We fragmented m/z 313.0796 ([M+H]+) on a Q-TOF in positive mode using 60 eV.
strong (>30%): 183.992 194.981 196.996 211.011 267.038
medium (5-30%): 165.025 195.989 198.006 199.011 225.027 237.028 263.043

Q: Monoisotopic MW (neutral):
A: 312.0715
Q: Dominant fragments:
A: 267.038 C10H11N4OS2+; 263.043 C11H11N4S2+; 237.028 C9H9N4S2+; 225.027 C8H9N4S2+; 211.011 C7H7N4S2+; 199.011 C6H7N4S2+; 196.996 C6H5N4S2+; 194.981 C6H3N4S2+
Q: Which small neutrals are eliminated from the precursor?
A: C4H8O2 (C4H8O2) to 225.027
Q: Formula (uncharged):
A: C12H16N4O2S2
Q: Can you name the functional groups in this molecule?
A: alcohol, aniline nitrogen, thioether, piperidine, thiazole, pyrimidine
Q: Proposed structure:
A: CSc1nc2ncnc(N3CCCC(O)(CO)C3)c2s1
